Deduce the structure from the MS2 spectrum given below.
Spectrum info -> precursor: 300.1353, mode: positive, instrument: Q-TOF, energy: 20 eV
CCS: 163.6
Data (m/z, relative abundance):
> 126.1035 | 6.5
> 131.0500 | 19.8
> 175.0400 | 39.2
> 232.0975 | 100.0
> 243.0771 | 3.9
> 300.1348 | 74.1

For [M+H]+ the neutral molecule weighs 300.1353 - 1.0073 = 299.1280.
Formula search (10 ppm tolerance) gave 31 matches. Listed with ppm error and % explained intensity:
C13H18FN3O4 -0.4 ppm, 100%
C9H17N9OS +1.2 ppm, 100%
C16H17N3O3 +3.5 ppm, 100%
C14H19F2N3S +4.2 ppm, 100%
C8H21N5O5S +5.6 ppm, 100%
Rather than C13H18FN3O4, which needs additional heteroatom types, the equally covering C16H17N3O3 is selected (+3.5 ppm, RDBE 10).
Assigned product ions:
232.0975 C13H14NO3+, loss of C3H4N2
175.0400 C10H7O3+, loss of C6H11N3
131.0500 C9H7O+, loss of C7H11N3O2
126.1035 C6H12N3+, loss of C10H6O3
Taken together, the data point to CN(CCn1cccn1)Cc1c(C(=O)O)oc2ccccc12 (C16H17N3O3).
